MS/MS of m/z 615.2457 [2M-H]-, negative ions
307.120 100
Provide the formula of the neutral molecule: C17H16N4O2. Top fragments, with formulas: 307.120 C17H15N4O2-. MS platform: Bruker timsTOF Pro 2. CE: 20 eV. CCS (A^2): 230.1.
